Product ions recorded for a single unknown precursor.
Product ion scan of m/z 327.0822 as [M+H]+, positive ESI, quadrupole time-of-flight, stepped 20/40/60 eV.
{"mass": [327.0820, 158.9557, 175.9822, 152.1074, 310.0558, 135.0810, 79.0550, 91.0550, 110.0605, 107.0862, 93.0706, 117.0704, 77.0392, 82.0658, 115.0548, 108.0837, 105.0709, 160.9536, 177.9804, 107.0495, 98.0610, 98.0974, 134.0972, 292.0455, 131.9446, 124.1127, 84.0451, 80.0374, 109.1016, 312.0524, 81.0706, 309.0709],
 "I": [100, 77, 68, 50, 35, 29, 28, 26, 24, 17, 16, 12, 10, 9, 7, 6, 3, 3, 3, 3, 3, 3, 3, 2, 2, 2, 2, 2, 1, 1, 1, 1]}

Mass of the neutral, [M+H]+ basis: 327.0822 - 1.0073 = 326.0749 Da
Elemental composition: C13H19BrN4O, +2.1 ppm, RDBE 6.
With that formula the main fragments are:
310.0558 C13H17BrN3O+, loss of ammonia (H3N)
175.9822 C4H7BrN3+, loss of C9H13NO
158.9557 C4H4BrN2+, loss of C9H16N2O
152.1074 C9H14NO+, loss of C4H6BrN3
135.0810 C9H11O+, loss of C4H9BrN4
110.0605 C6H8NO+, loss of C7H12BrN3
107.0862 C8H11+, loss of C5H9BrN4O
91.0550 C7H7+, loss of C6H13BrN4O
79.0550 C6H7+, loss of C7H13BrN4O
These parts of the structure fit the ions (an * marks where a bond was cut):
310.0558 *C1CCC2(CC1)CC2C(=O)NCc1[nH]ncc1Br
175.9822 *NCc1[nH]ncc1Br
158.9557 *Cc1[nH]ncc1Br
152.1074 *C(=O)C1CC12CCC(N)CC2
Annotated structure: 6-amino-N-[(4-bromo-1H-pyrazol-5-yl)methyl]spiro[2.5]octane-1-carboxamide (C13H19BrN4O), NC1CCC2(CC1)CC2C(=O)NCc1[nH]ncc1Br
